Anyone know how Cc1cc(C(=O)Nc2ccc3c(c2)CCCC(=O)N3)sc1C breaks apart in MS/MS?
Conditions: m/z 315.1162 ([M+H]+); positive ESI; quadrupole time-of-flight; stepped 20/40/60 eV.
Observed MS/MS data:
s [>30%] | 139.0216 [C7H7OS+],315.1166 [C17H19N2O2S+]
m [5-30%] | 113.0421 [C6H9S+],67.0543
w [<5%] | 132.0808 [C9H10N+],175.0867 [C10H11N2O+],147.0912 [C9H11N2+],111.0271 [C6H7S+],77.0387 [C6H5+],147.0558 [C8H7N2O+]
Ion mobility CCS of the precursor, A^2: 181.5
